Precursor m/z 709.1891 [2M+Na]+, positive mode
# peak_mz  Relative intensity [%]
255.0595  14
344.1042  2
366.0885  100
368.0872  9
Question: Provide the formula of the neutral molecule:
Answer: C17H17N3O3S
Question: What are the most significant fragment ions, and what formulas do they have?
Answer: 366.0885 C17H17N3NaO3S+
Question: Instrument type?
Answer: Bruker timsTOF Pro 2
Question: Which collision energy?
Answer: 40 eV
Question: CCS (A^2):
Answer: 263.2
